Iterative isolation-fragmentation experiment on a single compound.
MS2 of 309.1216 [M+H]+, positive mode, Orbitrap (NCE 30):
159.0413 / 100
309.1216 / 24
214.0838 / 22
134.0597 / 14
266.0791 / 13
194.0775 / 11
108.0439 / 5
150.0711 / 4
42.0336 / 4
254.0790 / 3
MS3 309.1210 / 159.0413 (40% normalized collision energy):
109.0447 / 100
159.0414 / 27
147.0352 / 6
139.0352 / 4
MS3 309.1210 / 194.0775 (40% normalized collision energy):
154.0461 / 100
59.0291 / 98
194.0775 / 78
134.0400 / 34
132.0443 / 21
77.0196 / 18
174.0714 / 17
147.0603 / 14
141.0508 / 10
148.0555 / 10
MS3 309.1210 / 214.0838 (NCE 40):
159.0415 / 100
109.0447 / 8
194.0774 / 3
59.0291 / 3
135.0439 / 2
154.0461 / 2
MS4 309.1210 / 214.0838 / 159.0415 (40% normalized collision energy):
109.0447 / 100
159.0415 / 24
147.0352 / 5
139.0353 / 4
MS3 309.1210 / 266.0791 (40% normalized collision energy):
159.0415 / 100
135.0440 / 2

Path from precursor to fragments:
C16H16F3N2O+, minus C8H10N2O gives C8H6F3+
C16H16F3N2O+, minus C5H6FNO gives C11H10F2N+
C16H16F3N2O+, minus C5H5NO gives C11H11F3N+, minus C3H5N gives C8H6F3+
C16H16F3N2O+, minus C2H5N gives C14H11F3NO+
formula	C16H15F3N2O
smiles	FC(F)(F)c1ccccc1CN1CC(Oc2ccncc2)C1
